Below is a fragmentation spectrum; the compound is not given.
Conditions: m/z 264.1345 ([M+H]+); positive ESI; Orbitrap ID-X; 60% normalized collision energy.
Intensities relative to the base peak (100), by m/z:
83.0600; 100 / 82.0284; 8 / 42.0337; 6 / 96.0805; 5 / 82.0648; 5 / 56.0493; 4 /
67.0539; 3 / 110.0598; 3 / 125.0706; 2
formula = C13H17N3O3
smiles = Cn1cncc1C1C(C(=O)O)CCC(=O)N1C1CC1
name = rac-(2R,3R)-1-cyclopropyl-2-(1-methyl-1H-imidazol-5-yl)-6-oxopiperidine-3-carboxylic acid
